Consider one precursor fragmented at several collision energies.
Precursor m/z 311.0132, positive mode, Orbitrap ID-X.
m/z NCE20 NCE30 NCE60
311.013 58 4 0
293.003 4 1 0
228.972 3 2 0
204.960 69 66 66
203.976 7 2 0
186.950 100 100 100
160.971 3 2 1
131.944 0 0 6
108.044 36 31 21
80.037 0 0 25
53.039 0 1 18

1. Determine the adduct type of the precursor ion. [M+H]+
2. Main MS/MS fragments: 186.950 C5H4BrN2O+, 108.044 C6H6NO+, 80.037 C4H4N2+, 53.039 C4H5+
3. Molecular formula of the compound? C11H11BrN4O2
4. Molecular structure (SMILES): Cc1ccc(C=NNC(=O)c2c(Br)cnn2C)o1
